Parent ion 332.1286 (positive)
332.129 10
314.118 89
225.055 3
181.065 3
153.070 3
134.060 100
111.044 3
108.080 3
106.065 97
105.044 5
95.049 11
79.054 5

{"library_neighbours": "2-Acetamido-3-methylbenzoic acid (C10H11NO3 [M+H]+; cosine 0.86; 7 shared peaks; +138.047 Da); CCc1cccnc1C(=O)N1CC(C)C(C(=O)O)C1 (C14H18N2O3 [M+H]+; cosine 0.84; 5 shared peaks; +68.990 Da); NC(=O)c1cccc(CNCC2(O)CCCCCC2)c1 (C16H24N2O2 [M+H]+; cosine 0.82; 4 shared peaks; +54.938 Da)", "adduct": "[M+H]+", "formula": "C21H17NO3", "groups": "carboxylic acid; amide; benzene ring", "smiles": "CN(C(=O)c1ccccc1-c1ccccc1C(=O)O)c1ccccc1", "instrument": "Orbitrap ID-X", "collision_energy": "merged NCE 15/20/60"}
